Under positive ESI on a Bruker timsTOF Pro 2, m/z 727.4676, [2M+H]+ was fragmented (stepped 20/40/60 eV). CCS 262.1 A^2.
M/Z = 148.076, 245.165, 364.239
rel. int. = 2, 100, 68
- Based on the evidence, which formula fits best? C23H29N3O
- The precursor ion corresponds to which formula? C46H59N6O2+
- Anyone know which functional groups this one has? amide, tertiary amine, aniline nitrogen, benzene ring, piperidine
- Assigned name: 3-({4-[(2,3-dihydro-1H-indol-1-yl)methyl]piperidin-1-yl}methyl)-N-methylbenzamide
- Canonical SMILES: CNC(=O)c1cccc(CN2CCC(CN3CCc4ccccc43)CC2)c1
